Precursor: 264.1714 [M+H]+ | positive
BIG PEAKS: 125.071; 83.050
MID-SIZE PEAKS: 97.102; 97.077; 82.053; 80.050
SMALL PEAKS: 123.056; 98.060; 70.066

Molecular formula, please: C14H21N3O2. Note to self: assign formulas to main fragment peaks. 125.071 C6H9N2O+; 97.077 C5H9N2+; 83.050 C5H7O+; 82.053 C4H6N2+; 80.050 C5H6N+. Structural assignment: CC1(c2nnc(C(=O)NCC3(C)CCCC3)o2)CC1. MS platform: Bruker timsTOF Pro 2. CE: 40 eV. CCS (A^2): 170.8.
